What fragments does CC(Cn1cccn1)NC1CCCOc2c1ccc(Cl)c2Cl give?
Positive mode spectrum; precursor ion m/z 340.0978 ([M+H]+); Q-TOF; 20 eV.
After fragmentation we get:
```text
340.0983	4
215.0031	100
180.0345	7
179.0263	3
126.1031	21
```
CCS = 173.2
